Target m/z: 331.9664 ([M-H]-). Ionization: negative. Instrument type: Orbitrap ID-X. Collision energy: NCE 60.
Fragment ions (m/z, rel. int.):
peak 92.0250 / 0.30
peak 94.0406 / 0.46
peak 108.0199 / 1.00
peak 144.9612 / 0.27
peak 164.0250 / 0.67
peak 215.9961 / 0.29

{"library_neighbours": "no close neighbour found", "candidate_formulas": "C11H9Cl2N3O3S (-1.5 ppm), C18H5ClNO2P (-2.9 ppm), C11HF5N3O2P (+3.1 ppm), C10HClFN9S (-3.4 ppm), C9H7F4NO4S2 (-4.8 ppm); 42 CHNOPSFCl formulas within 5 ppm", "formula": "C11H9Cl2N3O3S", "fragments": "144.9612 C6H3Cl2-; 108.0199 C4H2N3O-; 94.0406 C4H4N3-; 92.0250 C4H2N3-", "smiles": "COc1nccnc1NS(=O)(=O)c1cccc(Cl)c1Cl"}
